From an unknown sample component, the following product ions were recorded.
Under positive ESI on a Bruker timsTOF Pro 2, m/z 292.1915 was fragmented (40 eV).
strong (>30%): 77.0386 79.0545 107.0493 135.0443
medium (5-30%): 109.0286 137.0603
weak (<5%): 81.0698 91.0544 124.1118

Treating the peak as [M+H]+ leaves a neutral of 292.1915 - 1.0073 = 291.1842 Da.
10 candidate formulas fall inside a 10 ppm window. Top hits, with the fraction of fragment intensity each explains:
C10H25N7OS +0.3 ppm, 18%
C17H25NO3 +2.7 ppm, 99%
C15H22FN5 -5.8 ppm, 28%
m/z 135.0443 fits C17H25NO3 (as C8H7O2+) and rules out C15H22FN5.
Record: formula C17H25NO3; mass accuracy +2.7 ppm; RDBE 6; chosen by fragment support.
Here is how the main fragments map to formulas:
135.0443 C8H7O2+, loss of C9H19NO
109.0286 C6H5O2+, loss of C11H21NO
107.0493 C7H7O+, loss of C10H19NO2
79.0545 C6H7+, loss of C11H19NO3
77.0386 C6H5+, loss of C11H21NO3
Each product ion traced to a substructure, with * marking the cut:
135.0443 *C(=O)c1ccoc1C1CC1
107.0493 *c1ccoc1C1CC1
Assigned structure COCCC1CCCCN(C(=O)c2ccoc2C2CC2)C1; molecular formula C17H25NO3.
